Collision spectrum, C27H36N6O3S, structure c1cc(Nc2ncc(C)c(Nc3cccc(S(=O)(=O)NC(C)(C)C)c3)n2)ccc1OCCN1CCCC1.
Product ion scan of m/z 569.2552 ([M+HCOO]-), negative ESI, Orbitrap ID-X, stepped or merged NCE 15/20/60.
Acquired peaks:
picco 63.9618: 0.12 = O2S-
picco 132.0321: 0.99
picco 133.0399: 0.11
picco 136.0430: 0.16
picco 274.0841: 0.04
picco 287.0926: 0.10
picco 288.1006: 0.11
picco 289.1084: 0.34
picco 290.1163: 1.00
picco 305.1397: 0.19
picco 346.1661: 0.12
picco 353.0701: 0.09 = C17H13N4O3S-
picco 410.1283: 0.30 = C20H20N5O3S-
picco 424.1444: 0.19 = C21H22N5O3S-
picco 425.1522: 0.27
picco 523.2478: 0.93 = C27H35N6O3S-
